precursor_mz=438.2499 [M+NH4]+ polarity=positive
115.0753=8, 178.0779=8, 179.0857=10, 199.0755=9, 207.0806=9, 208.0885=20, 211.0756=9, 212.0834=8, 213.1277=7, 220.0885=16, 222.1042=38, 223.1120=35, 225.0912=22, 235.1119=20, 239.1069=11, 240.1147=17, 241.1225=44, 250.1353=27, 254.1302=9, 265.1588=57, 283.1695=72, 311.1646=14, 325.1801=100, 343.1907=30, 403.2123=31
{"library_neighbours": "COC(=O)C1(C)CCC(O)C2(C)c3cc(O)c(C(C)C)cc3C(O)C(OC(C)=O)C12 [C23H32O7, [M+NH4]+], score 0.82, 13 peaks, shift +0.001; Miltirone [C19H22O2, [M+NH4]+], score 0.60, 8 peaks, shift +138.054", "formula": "C23H32O7", "class": "Prenol lipids / Diterpenoids", "groups": "ester, phenol, alcohol, methoxy, benzene ring", "smiles": "c1c(C(C)C)cc(O)c2c1C(O)C(OC(C)=O)C1C(C)(C(=O)OC)CCC(O)C21C", "instrument": "Orbitrap ID-X, MSn scans merged into one pseudo-MS2", "collision_energy": "stepped or merged NCE 15/20/30/40/60"}
